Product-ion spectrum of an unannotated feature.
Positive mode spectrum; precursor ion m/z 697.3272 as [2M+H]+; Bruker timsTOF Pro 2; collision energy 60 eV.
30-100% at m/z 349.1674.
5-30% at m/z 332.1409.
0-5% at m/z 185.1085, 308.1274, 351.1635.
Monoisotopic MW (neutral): 348.1586. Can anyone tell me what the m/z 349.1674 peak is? C20H21N4O2+. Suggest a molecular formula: C20H20N4O2. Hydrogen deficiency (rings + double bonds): 13. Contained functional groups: amide; benzene ring; imidazole. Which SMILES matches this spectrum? Cc1nc2cc(CNC(=O)c3ccc(C(N)=O)cc3)ccc2n1C1CC1. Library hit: N1-[(1-cyclopropyl-2-methyl-1H-1,3-benzodiazol-5-yl)methyl]benzene-1,4-dicarboxamide.
